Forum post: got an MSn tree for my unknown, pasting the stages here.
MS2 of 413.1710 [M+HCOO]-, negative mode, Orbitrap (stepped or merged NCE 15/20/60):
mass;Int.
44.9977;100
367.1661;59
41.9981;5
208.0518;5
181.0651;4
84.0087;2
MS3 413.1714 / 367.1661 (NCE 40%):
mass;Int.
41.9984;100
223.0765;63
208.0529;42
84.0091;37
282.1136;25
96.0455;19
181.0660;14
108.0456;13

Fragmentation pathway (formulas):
C22H25N2O6-, minus CH2O2 gives C21H23N2O4-
{"formula": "C21H24N2O4", "smiles": "C1(O)CN(C(=O)c2cc(OC)ccc2-c2ccccc2C)CC1CC(N)=O"}
